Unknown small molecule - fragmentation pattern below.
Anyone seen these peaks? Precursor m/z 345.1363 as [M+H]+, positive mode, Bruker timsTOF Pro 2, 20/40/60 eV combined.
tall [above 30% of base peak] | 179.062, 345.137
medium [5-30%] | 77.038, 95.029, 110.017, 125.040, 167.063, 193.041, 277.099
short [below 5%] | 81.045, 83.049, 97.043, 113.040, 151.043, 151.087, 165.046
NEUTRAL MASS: 344.1285
PRECURSOR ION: C17H18FN4O3+
FRAGMENTS: 277.099 C14H14FN2O3+; 193.041 C9H6FN2O2+; 179.062 C9H8FN2O+; 167.063 C8H8FN2O+; 165.046 C8H6FN2O+; 125.040 C7H6FO+; 95.029 C6H4F+; 77.038 C6H5+
DIAGNOSTIC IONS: 77.038 = phenyl
FORMULA: C17H17FN4O3
GROUPS: methoxy; benzene ring; imidazole; aryl fluoride
SMILES: COc1cc(-c2noc(C3OCCC3Cn3ccnc3)n2)ccc1F
